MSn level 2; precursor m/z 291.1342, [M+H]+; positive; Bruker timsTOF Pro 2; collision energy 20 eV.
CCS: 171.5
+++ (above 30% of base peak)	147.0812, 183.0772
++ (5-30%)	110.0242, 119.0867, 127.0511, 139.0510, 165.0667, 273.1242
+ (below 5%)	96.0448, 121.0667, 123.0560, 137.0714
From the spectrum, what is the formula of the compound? C15H18N2O4
Give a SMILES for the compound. Cc1cccc(OCC(O)CNC(=O)c2cc(C)on2)c1
